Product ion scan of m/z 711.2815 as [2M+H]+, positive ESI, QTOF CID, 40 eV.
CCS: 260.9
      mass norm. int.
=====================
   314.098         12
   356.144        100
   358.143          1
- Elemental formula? C16H22FN3O3S
